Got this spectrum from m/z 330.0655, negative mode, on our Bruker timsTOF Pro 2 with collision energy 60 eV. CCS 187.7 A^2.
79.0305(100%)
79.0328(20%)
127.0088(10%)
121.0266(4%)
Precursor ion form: [M-H]-. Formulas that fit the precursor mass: C9H14ClN9OS (-0.8 ppm), C16H14ClN3O3 (+1.2 ppm), C12H7F2N9O (-4.2 ppm); 75 CHNOPSFCl formulas within 10 ppm. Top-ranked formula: C16H14ClN3O3. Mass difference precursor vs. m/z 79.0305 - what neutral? C12H10ClNO3. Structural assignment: O=C(O)c1cnc(C(=O)NC2(c3ccccc3Cl)CCC2)cn1.
